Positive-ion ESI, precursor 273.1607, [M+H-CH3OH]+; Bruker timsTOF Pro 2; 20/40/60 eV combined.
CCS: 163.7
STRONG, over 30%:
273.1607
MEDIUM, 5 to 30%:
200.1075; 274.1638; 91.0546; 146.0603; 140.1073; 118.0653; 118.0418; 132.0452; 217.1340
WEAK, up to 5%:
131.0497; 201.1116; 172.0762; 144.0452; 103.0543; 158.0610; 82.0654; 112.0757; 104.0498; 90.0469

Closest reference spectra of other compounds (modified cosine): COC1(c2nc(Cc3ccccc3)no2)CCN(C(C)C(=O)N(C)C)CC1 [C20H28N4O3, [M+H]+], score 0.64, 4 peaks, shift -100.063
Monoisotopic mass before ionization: 304.1787
Candidate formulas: C17H24N2O3 (+3.1 ppm), C15H21FN6 (-5.0 ppm), C10H21FN8O2 (+8.2 ppm), C17H27ClF2 (+8.9 ppm), C14H25F5O (-9.6 ppm); 16 CHNOPSFCl formulas within 10 ppm
Neutral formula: C17H24N2O3
List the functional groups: amide; methoxy; benzene ring; piperidine
Enter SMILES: C(=O)(C(OC)c1ccccc1)N1CCC(NC(=O)CC)CC1
